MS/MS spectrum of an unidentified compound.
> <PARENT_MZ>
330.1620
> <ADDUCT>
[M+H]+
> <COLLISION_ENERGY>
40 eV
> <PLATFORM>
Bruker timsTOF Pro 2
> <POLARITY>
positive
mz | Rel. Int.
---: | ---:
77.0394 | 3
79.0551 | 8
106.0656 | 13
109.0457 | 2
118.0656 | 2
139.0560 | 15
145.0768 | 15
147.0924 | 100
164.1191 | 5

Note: [M+H]+ assumed; M = 330.1620 - 1.0073 = 329.1547 Da.
Of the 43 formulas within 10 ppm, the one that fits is C18H20FN3O2 (+2.3 ppm, RDBE 10).
What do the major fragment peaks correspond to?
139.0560 C8H8FO+, loss of C10H13N3O
106.0656 C7H8N+, loss of C11H13FN2O2
Fragments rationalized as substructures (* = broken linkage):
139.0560 *Cc1cc(F)ccc1OC
The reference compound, c1(OC)ccc(F)cc1CC(=O)NC1CCCc2nc(C)ncc21, has the formula C18H20FN3O2.
